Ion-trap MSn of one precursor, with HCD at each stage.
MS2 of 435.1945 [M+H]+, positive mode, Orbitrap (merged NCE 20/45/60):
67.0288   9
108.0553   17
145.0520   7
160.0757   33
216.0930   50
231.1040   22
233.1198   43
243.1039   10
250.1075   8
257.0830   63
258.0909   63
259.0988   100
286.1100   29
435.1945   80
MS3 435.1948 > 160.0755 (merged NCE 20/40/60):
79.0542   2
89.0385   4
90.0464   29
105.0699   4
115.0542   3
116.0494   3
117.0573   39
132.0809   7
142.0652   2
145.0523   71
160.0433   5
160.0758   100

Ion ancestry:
C23H24FN6O2+ -(C13H14FN5O)-> C10H10NO+
formula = C23H23FN6O2
smiles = CCc1ccc(NC(=O)Cn2nc3cc(C)nc(Nc4ccc(F)c(C)c4)n3c2=O)cc1
